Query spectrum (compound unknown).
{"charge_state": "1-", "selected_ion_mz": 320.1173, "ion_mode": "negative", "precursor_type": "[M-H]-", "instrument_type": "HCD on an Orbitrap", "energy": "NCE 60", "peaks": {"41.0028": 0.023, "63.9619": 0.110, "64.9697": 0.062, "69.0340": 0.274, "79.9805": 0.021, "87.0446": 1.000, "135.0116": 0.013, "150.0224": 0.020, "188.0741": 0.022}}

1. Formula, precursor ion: C13H22NO6S-
2. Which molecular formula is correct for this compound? C13H23NO6S
3. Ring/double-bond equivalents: 3
4. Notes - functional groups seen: carboxylic acid; alcohol; sulfonamide; piperidine
5. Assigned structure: CC(C)(C(=O)O)C1(O)CCN(S(=O)(=O)C2CCOC2)CC1
